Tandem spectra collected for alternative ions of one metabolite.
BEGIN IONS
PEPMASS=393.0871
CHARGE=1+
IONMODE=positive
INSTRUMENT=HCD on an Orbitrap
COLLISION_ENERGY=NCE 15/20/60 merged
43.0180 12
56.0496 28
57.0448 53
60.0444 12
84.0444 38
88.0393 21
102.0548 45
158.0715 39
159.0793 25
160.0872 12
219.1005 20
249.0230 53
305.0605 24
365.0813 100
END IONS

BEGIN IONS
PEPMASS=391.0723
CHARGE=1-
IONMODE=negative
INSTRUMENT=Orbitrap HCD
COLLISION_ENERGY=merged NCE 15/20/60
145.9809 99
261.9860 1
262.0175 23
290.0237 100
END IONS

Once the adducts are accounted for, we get 392.0798 from 393.0871 as [M+H]+, 392.0796 from 391.0723 as [M-H]-.
1. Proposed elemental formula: C16H14ClFN6O3
2. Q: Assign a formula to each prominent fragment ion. from the [M+H]+ precursor, 102.0548 C4H8NO2+, 88.0393 C3H6NO2+, 84.0444 C4H6NO+, 56.0496 C3H6N+, 43.0180 C2H3O+
3. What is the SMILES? c1cc(-c2nnn(CC(N)CC(=O)O)n2)ccc1Oc1ncc(Cl)cc1F
